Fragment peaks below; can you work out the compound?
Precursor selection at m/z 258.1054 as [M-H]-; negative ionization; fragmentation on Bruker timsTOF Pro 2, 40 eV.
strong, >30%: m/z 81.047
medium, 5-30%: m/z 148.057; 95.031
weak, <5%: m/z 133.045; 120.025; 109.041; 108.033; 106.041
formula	C14H14FN3O
smiles	Cc1[nH]ncc1C(=O)NC1(c2ccc(F)cc2)CC1
